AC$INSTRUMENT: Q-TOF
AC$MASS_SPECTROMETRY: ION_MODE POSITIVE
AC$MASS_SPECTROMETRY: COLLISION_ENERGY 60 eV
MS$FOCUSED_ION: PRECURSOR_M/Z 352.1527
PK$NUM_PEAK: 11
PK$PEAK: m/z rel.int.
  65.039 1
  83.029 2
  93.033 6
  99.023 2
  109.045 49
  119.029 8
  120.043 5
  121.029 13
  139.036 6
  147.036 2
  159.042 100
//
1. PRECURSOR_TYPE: [M+H]+
2. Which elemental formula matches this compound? C19H20F3NO2
3. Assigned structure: CC(C)OCc1ccc(C(=O)NCc2cccc(C(F)(F)F)c2)cc1
